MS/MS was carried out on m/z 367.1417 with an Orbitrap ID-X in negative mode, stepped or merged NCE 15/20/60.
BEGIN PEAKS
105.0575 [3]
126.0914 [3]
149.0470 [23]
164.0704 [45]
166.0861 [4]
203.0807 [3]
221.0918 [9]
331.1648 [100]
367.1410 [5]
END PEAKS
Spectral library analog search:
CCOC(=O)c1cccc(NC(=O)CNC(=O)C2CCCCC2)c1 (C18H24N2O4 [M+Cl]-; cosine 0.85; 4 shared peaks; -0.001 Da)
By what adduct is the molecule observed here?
[M+Cl]-
Calculate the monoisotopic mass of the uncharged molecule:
332.1736
Formula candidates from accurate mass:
C12H25N6O3P (-0.8 ppm), C18H27ClF2O (+1.4 ppm), C16H26F2N2OS (-3.3 ppm), C18H24N2O4 (-3.9 ppm); 19 CHNOPSFCl formulas within 5 ppm
Which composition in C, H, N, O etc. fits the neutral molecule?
C18H24N2O4
Assigned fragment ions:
331.1648 C18H23N2O4-, 221.0918 C11H13N2O3-, 166.0861 C9H12NO2-, 164.0704 C9H10NO2-, 149.0470 C8H7NO2-
Neutral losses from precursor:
ClH (hydrogen chloride) to 331.1648
RDB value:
8
Report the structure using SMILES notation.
COC(=O)c1ccc(NC(=O)CNC(=O)C2CCCCC2)c(C)c1
